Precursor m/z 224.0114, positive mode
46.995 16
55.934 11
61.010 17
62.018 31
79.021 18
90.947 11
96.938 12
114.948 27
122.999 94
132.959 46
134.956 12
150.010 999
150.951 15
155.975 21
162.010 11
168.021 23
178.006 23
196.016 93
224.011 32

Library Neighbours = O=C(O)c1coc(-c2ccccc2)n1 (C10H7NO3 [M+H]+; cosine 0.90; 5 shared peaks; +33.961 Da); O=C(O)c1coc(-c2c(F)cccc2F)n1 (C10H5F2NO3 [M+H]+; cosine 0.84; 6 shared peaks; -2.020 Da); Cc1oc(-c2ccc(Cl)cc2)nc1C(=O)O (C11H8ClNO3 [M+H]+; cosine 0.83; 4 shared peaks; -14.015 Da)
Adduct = [M+H]+
Neutral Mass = 223.0036
Formula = C10H6ClNO3
Instrument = Orbitrap ID-X
Collision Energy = NCE 45
